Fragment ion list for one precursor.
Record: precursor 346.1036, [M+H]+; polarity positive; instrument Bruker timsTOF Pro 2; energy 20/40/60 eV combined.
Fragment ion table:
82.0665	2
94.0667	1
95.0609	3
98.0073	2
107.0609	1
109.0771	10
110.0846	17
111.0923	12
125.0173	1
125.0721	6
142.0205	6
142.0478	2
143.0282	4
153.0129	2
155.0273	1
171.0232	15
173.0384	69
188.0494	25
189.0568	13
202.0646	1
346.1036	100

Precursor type [M+H]+; M(neutral) = 346.1036 - 1.0073 = 345.0963 Da.
83 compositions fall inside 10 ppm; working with C14H17F2N3O3S (+1.3 ppm; RDBE 7).
Can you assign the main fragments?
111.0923 C6H11N2+, loss of C8H7F2NO3S
110.0846 C6H10N2+, loss of C8H8F2NO3S
Assign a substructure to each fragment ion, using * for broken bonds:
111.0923 *c1c(C)nn(C)c1C
110.0846 *c1c(C)nn(C)c1C
Spectrum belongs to N-[2-(3,4-difluorophenoxy)ethyl]-1,3,5-trimethyl-1H-pyrazole-4-sulfonamide (C14H17F2N3O3S); structure given as Cc1nn(C)c(C)c1S(=O)(=O)NCCOc1ccc(F)c(F)c1.
